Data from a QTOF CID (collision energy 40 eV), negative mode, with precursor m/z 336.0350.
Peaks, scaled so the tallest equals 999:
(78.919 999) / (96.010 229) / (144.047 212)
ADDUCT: [M-H]-
NEUTRAL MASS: 337.0426
FORMULA: C14H16BrN3O2
RDBE: 8
SMILES: Cc1cc(CNC(=O)NCc2cccc(C)c2Br)on1
NAME: 1-[(2-bromo-3-methylphenyl)methyl]-3-[(3-methyl-1,2-oxazol-5-yl)methyl]urea
